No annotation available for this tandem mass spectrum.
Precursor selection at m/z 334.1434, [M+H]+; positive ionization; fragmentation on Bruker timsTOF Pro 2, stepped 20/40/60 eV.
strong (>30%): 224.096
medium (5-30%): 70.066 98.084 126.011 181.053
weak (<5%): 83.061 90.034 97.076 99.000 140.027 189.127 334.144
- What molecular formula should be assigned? C16H20ClN5O
- Annotation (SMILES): CN1CCN(Cc2ccncc2Cl)CC1c1nc(C2CC2)no1
